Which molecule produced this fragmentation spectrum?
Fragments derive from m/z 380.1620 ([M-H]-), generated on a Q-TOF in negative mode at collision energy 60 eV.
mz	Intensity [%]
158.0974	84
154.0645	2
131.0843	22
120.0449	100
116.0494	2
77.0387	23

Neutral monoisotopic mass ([M-H]-): 380.1620 + 1.0073 = 381.1693 Da
Tolerance 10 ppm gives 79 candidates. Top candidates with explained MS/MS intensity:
C14H23N9O2S -0.7 ppm, 100%
C21H23N3O4 +1.1 ppm, 100%
C18H24FN3O5 -1.9 ppm, 100%
Equal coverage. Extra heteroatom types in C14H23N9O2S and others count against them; C21H23N3O4 stands (+1.1 ppm, RDBE 12).
Here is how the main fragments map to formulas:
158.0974 C11H12N-, loss of C10H10N2O4
120.0449 C7H6NO-, loss of C14H16N2O3
77.0387 C6H5-, loss of C15H17N3O4
Observed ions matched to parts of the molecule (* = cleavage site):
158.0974 *c1ccccc1C1CCN(*)CC1
120.0449 *c1ccc(C(N)=O)cc1
Here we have 2-(1-{[(4-carbamoylphenyl)methyl]carbamoyl}piperidin-4-yl)benzoic acid, C21H23N3O4, whose SMILES is O=C(O)c1ccccc1C1CCN(C(=O)NCc2ccc(C(N)=O)cc2)CC1.
